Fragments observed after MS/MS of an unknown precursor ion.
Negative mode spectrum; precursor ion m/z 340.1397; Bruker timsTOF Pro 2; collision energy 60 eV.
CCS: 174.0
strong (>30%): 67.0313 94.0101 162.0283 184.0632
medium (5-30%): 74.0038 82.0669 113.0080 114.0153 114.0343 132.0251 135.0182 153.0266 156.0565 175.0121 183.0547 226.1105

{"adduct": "[M-H]-", "formula": "C15H18F3N5O", "groups": "aniline nitrogen; pyrazole; trifluoromethyl", "smiles": "CC(C)n1nccc1C1OCCC1Nc1ccc(C(F)(F)F)nn1"}
